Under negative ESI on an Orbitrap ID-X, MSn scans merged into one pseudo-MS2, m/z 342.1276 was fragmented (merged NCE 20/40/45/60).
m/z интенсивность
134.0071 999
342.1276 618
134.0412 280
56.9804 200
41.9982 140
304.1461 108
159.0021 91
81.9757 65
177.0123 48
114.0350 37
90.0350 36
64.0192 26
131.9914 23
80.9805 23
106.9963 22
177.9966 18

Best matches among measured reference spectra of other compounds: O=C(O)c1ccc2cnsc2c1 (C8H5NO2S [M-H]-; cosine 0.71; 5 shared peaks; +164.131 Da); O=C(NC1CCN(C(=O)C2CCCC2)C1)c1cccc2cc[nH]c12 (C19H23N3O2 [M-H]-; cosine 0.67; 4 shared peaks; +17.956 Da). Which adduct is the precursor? [M-H]-. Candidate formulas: C18H21N3O2S (-1.7 ppm), C16H15F2N7 (-2.4 ppm), C14H24ClF2NO4 (-3.8 ppm); 30 CHNOPSFCl formulas within 5 ppm. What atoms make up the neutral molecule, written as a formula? C18H21N3O2S. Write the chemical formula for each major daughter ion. 159.0021 C8H3N2S-, 134.0071 C7H4NS-, 41.9982 CNO-. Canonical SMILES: O=C(NC1CC(=O)N(C2CCCCC2)C1)c1cnc2ccsc2c1.
